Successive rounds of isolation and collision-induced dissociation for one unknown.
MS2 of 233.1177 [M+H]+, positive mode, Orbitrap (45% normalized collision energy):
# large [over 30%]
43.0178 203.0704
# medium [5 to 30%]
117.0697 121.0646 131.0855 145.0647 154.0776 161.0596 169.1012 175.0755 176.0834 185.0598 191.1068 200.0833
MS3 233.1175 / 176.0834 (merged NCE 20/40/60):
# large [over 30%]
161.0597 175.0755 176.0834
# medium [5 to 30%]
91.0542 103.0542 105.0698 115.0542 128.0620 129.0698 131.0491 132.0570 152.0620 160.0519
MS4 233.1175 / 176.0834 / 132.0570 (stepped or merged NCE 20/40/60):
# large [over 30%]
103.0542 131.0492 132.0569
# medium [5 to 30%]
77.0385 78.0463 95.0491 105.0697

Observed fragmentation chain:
C14H17O3+, minus C3H5O gives C11H12O2+, minus C2H4O gives C9H8O+
formula	C14H16O3
np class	Terpenoids / Meroterpenoids
smiles	COc1cc2c(cc1C(C)=O)C=CC(C)(C)O2
name	Encecalin
